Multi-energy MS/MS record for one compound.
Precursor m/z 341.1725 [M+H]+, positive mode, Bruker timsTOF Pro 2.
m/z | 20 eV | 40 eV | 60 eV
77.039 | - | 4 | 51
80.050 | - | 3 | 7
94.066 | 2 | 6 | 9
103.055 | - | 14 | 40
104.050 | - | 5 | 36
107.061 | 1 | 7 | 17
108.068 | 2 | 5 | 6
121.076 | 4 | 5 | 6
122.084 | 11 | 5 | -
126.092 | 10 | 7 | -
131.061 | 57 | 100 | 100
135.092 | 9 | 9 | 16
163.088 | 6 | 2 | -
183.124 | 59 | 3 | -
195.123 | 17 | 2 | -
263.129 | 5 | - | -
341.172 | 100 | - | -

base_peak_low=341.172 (C17H21N6O2+); base_peak_high=131.061 (C8H7N2+)
{"fragments": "195.123 C9H15N4O+, 183.124 C8H15N4O+, 131.061 C8H7N2+, 126.092 C7H12NO+, 122.084 C7H10N2+, 107.061 C6H7N2+, 104.050 C7H6N+, 77.039 C6H5+", "formula": "C17H20N6O2", "smiles": "COC1CN(C(=O)Cn2ncc3ccccc32)CC1c1cn(C)nn1"}
